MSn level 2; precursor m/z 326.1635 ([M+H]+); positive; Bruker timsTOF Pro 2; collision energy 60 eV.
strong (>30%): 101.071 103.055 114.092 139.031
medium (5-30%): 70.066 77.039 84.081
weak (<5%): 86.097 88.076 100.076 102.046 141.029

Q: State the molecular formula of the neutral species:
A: C16H24ClN3O2
Q: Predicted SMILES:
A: C(CN1CCOCC1)N(C)C(=O)NC(C)c1cccc(Cl)c1
Q: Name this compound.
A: 1-[1-(3-chlorophenyl)ethyl]-3-methyl-3-[2-(morpholin-4-yl)ethyl]urea
